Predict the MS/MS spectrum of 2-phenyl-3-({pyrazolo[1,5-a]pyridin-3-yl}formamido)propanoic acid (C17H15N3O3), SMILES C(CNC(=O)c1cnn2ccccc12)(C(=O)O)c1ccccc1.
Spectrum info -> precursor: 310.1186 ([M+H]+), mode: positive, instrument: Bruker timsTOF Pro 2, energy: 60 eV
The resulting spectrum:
over 30%	90.0347,117.0453,145.0404
up to 5%	78.0350
